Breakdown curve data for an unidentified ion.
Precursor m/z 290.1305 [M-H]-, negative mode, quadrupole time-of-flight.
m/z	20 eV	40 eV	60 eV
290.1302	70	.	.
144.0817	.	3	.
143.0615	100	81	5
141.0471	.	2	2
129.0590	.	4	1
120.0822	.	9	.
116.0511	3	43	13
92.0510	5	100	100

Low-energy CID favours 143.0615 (C9H7N2-), whereas high-energy CID favours 92.0510 (C6H6N-).
{"fragments": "143.0615 C9H7N2-; 116.0511 C8H6N-; 92.0510 C6H6N-", "formula": "C18H17N3O", "smiles": "CCc1ccccc1NC(=O)c1cnn(-c2ccccc2)c1", "name": "N-(2-ethylphenyl)-1-phenyl-1H-pyrazole-4-carboxamide"}
